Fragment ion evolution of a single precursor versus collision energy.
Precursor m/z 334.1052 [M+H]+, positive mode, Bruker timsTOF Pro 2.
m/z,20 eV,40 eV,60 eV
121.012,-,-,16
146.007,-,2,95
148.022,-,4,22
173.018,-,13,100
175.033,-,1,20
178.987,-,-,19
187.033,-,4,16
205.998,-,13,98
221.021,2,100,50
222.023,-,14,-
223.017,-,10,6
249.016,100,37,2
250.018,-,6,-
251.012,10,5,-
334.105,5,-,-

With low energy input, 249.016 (C11H9N2OS2+) is the prominent product ion; with high energy input, 173.018 (C9H5N2S+) is.
1. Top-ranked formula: C16H19N3OS2
2. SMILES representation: C1(N(CC)C(=O)CSc2ncnc3sc4c(c23)CCC4)CC1
